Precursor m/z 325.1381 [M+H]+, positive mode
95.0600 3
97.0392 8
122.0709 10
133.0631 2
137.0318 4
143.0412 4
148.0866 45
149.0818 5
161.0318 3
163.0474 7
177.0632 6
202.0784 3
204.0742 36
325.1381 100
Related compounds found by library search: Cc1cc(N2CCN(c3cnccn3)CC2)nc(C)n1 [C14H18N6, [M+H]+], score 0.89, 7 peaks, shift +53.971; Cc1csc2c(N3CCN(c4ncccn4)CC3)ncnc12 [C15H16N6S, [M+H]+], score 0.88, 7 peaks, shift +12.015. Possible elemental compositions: C10H20F4N2O5 (0.0 ppm), C14H15F3N6 (-0.6 ppm), C15H23ClF2O3 (+1.4 ppm), C18H25ClOS (-2.0 ppm); 23 CHNOPSFCl formulas within 5 ppm. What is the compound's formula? C14H15F3N6. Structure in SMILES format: n1ccnc(N2CCN(c3cc(C(F)(F)F)nc(C)n3)CC2)c1. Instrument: Orbitrap ID-X. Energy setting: NCE 20/45/60 merged.
